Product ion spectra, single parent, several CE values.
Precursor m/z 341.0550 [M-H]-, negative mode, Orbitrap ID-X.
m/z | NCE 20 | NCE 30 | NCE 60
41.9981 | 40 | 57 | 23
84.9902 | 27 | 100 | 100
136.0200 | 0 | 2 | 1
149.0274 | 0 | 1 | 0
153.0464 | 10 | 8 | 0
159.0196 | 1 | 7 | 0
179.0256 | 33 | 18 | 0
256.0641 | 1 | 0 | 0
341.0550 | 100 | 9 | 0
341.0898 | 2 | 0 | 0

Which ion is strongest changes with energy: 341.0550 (C15H9F4N2O3-) at the low end, 84.9902 (CF3O-) at the high end.
Q: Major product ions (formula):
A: 84.9902 CF3O-; 41.9981 CNO-
Q: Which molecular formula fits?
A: C15H10F4N2O3
Q: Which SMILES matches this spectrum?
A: NC(=O)c1cc(NC(=O)c2ccccc2OC(F)(F)F)ccc1F
Q: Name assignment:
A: 2-fluoro-5-[2-(trifluoromethoxy)benzamido]benzamide
